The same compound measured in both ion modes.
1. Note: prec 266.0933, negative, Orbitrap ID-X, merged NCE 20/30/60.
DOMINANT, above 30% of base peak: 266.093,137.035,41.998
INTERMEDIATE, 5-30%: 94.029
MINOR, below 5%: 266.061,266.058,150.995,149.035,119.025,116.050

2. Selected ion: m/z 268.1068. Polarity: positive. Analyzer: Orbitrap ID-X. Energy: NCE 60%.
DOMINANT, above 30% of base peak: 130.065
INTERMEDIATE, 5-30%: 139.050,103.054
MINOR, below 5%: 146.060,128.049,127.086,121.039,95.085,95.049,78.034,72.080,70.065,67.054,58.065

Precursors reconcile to 267.1006 from 266.0933 as [M-H]-; 267.0995 from 268.1068 as [M+H]+.
Question: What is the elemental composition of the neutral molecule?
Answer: C15H13N3O2
Question: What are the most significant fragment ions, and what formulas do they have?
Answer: from the [M+H]+ precursor, 139.050 C6H7N2O2+, 130.065 C9H8N+
Question: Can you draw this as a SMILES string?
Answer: O=C(NCc1cc2ccccc2[nH]1)c1cc[nH]c(=O)c1
